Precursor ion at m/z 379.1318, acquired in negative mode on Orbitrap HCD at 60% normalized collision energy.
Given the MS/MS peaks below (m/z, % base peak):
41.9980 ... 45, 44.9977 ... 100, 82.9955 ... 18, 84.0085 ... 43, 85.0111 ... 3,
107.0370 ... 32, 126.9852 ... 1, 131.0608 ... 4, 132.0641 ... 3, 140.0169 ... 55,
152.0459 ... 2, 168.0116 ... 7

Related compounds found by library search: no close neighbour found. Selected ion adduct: [M+HCOO]-. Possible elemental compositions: C18H23O4P (+0.6 ppm), C8H21F2N6O4P (+1.8 ppm), C13H26F3O2PS (-2.2 ppm), C14H23ClF4O2 (+4.0 ppm), C17H22N2O3S (-4.5 ppm); 32 CHNOPSFCl formulas within 5 ppm. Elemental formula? C17H22N2O3S. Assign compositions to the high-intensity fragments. 168.0116 C7H6NO2S-; 140.0169 C6H6NOS-; 131.0608 C8H7N2-; 107.0370 C6H5NO-; 85.0111 C4H5S-; 84.0085 C3H2NO2-; 82.9955 C4H3S-; 41.9980 CNO-. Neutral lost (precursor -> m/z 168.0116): C11H17NO3. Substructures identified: alcohol; urea; benzene ring; thiophene. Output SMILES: N(CC(O)c1cccs1)C(=O)Nc1ccc(OCCCC)cc1.
